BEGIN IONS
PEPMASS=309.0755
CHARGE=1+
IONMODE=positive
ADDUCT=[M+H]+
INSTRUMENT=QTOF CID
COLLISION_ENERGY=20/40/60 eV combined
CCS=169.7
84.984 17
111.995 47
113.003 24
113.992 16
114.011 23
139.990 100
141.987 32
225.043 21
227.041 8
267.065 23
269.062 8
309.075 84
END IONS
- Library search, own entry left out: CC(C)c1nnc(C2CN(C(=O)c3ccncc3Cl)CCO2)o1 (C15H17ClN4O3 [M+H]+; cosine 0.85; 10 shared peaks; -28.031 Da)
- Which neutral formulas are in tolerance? C7H16F3N4O2PS (-0.5 ppm), C13H13ClN4O3 (+2.0 ppm), C8H18F2N2O4S2 (+2.0 ppm), C9H19F2O5PS (+7.6 ppm); 75 CHNOPSFCl formulas within 10 ppm
- Formula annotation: C13H13ClN4O3
- Predicted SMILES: Cc1nc(C2CN(C(=O)c3ccncc3Cl)CCO2)no1
